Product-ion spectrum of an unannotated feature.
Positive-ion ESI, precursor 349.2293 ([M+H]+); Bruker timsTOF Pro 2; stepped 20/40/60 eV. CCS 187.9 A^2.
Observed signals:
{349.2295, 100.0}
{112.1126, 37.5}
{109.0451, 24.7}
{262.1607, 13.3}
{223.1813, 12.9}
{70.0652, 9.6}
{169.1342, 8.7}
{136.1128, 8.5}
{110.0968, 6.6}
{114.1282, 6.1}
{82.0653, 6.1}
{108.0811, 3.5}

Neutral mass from [M+H]+: 349.2293 - 1.0073 = 348.2220 Da.
Candidates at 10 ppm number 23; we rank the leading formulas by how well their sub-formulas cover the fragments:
C20H29FN2O2 +2.1 ppm, 100%
C13H26F2N8O +6.5 ppm, 100%
C23H28N2O +5.3 ppm, 82%
No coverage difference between C20H29FN2O2 and C13H26F2N8O was observed; formula = C20H29FN2O2 (+2.1 ppm, RDBE 7).
How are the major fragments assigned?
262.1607 C16H21FNO+, loss of C4H9NO
169.1342 C9H17N2O+, loss of C11H13FO
114.1282 C7H16N+, loss of C13H14FNO2
112.1126 C7H14N+, loss of C13H16FNO2
110.0968 C7H12N+, loss of C13H18FNO2
109.0451 C7H6F+, loss of C13H24N2O2; fluorobenzyl
70.0652 C4H8N+, loss of C16H22FNO2
Portions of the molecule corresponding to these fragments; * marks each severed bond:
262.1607 *CCCC(*)N1CCC(OCc2ccccc2F)CC1
109.0451 *Cc1ccccc1F
70.0652 *CN(*)C(C)C
It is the C20H29FN2O2 compound drawn as CC(C)N1CCCC(N2CCC(OCc3ccccc3F)CC2)C1=O.
